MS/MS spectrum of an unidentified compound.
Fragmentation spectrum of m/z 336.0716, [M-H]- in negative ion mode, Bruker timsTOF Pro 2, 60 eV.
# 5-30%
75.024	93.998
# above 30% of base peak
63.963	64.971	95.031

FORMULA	C16H16FNO4S
SMILES	c1(C(C)N(C)S(=O)(=O)c2cccc(C(=O)O)c2)ccccc1F
